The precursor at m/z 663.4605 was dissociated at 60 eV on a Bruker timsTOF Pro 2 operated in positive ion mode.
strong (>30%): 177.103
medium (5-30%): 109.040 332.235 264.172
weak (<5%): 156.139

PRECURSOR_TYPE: [2M+H]+. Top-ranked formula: C19H29N3O2. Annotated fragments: 332.235 C19H30N3O2+; 264.172 C14H22N3O2+; 177.103 C10H13N2O+; 156.139 C9H18NO+; 109.040 C5H5N2O+. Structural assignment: Cc1c(C(=O)N2CCC(C3CCCO3)CC2)cnn1C1CCCC1. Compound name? 1-(1-cyclopentyl-5-methyl-1H-pyrazole-4-carbonyl)-4-(oxolan-2-yl)piperidine.
